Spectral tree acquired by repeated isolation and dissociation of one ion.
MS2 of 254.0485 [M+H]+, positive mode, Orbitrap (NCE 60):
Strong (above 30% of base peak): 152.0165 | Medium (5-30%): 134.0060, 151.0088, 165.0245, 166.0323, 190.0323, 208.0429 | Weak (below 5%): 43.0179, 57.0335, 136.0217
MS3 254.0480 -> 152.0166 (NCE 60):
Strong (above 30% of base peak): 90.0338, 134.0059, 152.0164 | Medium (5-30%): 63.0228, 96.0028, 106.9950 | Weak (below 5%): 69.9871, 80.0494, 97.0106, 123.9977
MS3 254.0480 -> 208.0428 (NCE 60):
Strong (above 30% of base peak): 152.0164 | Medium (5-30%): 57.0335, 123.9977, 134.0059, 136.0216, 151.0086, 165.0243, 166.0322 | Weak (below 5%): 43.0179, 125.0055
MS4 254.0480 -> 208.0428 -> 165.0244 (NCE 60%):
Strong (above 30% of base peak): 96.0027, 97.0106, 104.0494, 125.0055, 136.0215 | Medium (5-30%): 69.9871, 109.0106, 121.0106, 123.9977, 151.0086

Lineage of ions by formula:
C11H12NO4S+ -(C4H6O3)-> C7H6NOS+
C11H12NO4S+ -(CH2O2)-> C10H10NO2S+ -(C2H3O)-> C8H7NOS+
Question: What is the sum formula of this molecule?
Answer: C11H11NO4S
Question: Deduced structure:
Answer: C(C)(O)(Cn1ccc2sccc2c1=O)C(=O)O
